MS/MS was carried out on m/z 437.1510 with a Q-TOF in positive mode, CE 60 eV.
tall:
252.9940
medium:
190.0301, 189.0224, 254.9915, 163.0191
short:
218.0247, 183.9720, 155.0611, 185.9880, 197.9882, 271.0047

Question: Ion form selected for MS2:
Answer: [M+H]+
Question: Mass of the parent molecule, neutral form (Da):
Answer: 436.1433
Question: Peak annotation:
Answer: 252.9940 C11H7Cl2N2O+
Question: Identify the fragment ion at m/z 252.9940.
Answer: C11H7Cl2N2O+
Question: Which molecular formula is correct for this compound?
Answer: C21H26Cl2N4O2
Question: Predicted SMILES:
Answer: Cc1cc(C(=O)N2CCC(C3OCCCC3N)CC2)nn1-c1ccc(Cl)c(Cl)c1
